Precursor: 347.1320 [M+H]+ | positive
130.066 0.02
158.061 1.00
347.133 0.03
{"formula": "C17H16F2N4O2", "smiles": "Cn1ccc2c(C(=O)NC3(c4noc(C(F)F)n4)CCC3)cccc21", "instrument": "Bruker timsTOF Pro 2", "collision_energy": "20 eV", "ccs": "177.8"}
